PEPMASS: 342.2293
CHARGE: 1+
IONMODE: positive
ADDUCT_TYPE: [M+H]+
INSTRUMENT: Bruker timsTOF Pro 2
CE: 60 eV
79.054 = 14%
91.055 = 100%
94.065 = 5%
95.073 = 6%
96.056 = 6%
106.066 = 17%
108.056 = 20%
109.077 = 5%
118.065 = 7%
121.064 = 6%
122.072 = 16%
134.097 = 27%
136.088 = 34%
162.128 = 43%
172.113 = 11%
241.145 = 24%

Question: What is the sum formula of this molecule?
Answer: C19H27N5O
Question: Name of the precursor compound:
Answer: N,N-diethyl-2-phenyl-2-[4-(4H-1,2,4-triazol-3-yl)piperidin-1-yl]acetamide
Question: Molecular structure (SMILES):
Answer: n1nc[nH]c1C1CCN(C(C(=O)N(CC)CC)c2ccccc2)CC1
